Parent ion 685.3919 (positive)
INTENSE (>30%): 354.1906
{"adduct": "[2M+Na]+", "formula": "C17H25N5O2", "fragments": "354.1906 C17H25N5NaO2+", "instrument": "Bruker timsTOF Pro 2", "collision_energy": "40 eV", "ccs": "263.9"}
